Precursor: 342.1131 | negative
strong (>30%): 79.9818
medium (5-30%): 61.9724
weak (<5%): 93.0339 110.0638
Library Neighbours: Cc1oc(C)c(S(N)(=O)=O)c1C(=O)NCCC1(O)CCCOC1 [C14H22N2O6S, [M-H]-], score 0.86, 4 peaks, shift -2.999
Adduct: [M-H]-
Candidate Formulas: C9H20Cl2FN9 (+0.3 ppm), C13H27FNO2PS2 (-0.3 ppm), C14H21N3O5S (+0.5 ppm), C13H23ClFNO6 (+1.7 ppm), C12H26NO6PS (-4.3 ppm); 68 CHNOPSFCl formulas within 10 ppm
Formula: C14H21N3O5S
Fragments: 93.0339 C6H5O-, 79.9818 H2NO2S-, 61.9724 NOS-
Groups: amide; lactam; sulfonamide; furan
Smiles: Cc1oc(C)c(S(N)(=O)=O)c1C(=O)NCCCN1CCCC1=O
Instrument: Bruker timsTOF Pro 2
Collision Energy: 60 eV
Ccs: 178.6
